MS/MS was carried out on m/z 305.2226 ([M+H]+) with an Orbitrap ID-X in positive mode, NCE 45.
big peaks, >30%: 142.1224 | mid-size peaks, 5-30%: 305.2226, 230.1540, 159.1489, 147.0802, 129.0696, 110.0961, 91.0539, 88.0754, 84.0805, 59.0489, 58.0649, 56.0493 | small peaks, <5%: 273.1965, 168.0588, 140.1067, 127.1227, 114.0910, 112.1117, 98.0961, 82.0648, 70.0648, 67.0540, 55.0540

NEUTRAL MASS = 304.2151
PRECURSOR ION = C18H29N2O2+
FRAGMENTS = 230.1540 C15H20NO+; 147.0802 C10H11O+; 142.1224 C8H16NO+; 110.0961 C7H12N+; 56.0493 C3H6N+
DIAGNOSTIC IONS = 91.0539 = benzyl/tropylium, 84.0805 = tetrahydropyridinium (piperidine type)
FORMULA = C18H28N2O2
RDBE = 6
GROUPS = amide; methoxy; tertiary amine; benzene ring; piperidine
SMILES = COCCN1CCC(NC(=O)CCCc2ccccc2)CC1
